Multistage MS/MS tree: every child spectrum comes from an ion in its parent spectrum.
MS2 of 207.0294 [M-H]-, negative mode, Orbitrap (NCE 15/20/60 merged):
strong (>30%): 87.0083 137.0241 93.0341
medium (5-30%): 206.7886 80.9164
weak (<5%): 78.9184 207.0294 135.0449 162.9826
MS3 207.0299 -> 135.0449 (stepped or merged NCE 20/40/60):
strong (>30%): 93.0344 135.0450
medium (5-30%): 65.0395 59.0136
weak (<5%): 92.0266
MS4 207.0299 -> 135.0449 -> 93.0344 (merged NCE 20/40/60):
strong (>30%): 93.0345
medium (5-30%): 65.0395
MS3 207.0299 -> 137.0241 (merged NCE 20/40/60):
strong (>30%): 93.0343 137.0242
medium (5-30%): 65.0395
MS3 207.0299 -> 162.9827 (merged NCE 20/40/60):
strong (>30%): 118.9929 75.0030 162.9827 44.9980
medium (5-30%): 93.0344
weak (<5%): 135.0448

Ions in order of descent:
C10H7O5- -(C2O3)-> C8H7O2- -(C2H2O)-> C6H5O-
C10H7O5- -(C3H2O2)-> C7H5O3-
Formula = C10H8O5
Smiles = OC(=O)c1ccccc1OC(=O)C(C)=O
